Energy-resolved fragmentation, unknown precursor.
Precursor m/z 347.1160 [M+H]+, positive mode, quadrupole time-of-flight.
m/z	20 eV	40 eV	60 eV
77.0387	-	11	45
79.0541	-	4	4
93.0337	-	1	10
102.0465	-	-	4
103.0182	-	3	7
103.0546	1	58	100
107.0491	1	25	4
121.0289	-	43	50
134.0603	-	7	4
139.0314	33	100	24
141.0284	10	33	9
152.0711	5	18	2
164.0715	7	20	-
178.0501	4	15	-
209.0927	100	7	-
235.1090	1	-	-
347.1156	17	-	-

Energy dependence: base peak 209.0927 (C10H13N2O3+) at low CE -> 103.0546 (C8H7+) at high CE.
1. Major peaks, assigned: 209.0927 C10H13N2O3+; 178.0501 C9H8NO3+; 164.0715 C9H10NO2+; 152.0711 C8H10NO2+; 139.0314 C8H8Cl+; 121.0289 C7H5O2+; 107.0491 C7H7O+; 103.0546 C8H7+
2. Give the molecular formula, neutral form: C18H19ClN2O3
3. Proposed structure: CNC(=O)c1ccc(OCC(=O)NC(C)c2ccccc2Cl)cc1
